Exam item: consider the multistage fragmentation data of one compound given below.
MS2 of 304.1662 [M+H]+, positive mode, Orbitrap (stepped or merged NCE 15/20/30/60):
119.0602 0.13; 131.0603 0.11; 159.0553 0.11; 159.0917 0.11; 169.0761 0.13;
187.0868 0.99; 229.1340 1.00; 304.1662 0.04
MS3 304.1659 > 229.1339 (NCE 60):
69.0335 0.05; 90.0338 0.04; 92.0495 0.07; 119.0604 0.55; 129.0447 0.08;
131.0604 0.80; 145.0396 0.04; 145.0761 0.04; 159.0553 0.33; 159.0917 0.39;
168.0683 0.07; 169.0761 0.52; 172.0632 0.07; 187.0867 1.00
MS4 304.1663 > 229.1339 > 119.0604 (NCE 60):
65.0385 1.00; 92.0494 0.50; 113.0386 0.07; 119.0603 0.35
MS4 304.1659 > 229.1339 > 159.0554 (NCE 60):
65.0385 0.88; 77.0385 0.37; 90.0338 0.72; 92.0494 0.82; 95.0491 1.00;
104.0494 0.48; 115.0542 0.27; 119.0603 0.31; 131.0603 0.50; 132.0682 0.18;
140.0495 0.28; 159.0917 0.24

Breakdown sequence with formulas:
C16H22N3O3+ -(C2H5NO2)-> C14H17N2O+ -(C7H10O)-> C7H7N2+
C16H22N3O3+ -(C2H5NO2)-> C14H17N2O+ -(C5H10)-> C9H7N2O+
Give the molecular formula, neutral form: C16H21N3O3
Q: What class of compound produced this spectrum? Benzodiazines
Structure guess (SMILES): C(C)Cn1c(=O)c(CCCOC(=O)NC)nc2ccccc21
Any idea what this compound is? Bamaquimast
